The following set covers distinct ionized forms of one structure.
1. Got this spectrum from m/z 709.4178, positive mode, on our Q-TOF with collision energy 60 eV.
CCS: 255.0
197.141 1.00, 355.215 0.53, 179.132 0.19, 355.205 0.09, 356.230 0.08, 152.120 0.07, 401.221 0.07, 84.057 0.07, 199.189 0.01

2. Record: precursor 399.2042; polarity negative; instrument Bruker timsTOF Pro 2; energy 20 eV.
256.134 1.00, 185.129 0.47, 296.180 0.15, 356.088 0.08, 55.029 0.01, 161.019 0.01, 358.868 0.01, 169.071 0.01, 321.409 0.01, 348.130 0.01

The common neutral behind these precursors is 354.2053 from 709.4178 as [2M+H]+, 354.2060 from 399.2042 as [M+HCOO]-.
1. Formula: C20H26N4O2
2. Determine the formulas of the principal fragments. from the [2M+H]+ precursor, 355.215 C20H27N4O2+, 197.141 C9H17N4O+, 84.057 C3H6N3+
3. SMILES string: Cn1cnnc1CC1(O)CCCN(C(=O)Cc2cccc(C3CC3)c2)C1
4. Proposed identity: 2-(3-cyclopropylphenyl)-1-{3-hydroxy-3-[(4-methyl-4H-1,2,4-triazol-3-yl)methyl]piperidin-1-yl}ethan-1-one
